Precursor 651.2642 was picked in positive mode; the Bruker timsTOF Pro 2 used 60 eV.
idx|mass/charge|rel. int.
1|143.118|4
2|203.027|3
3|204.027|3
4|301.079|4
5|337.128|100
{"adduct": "[2M+Na]+", "formula": "C16H18N4O3", "precursor_ion": "C32H36N8NaO6+", "name": "3-methyl-1-(1-phenyl-1H-1,2,4-triazole-3-carbonyl)piperidine-3-carboxylic acid", "smiles": "CC1(C(=O)O)CCCN(C(=O)c2ncn(-c3ccccc3)n2)C1"}
